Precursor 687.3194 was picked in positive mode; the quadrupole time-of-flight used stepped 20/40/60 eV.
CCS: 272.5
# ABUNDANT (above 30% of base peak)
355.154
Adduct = [2M+Na]+
Formula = C17H21FN4O2
Precursor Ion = C34H42F2N8NaO4+
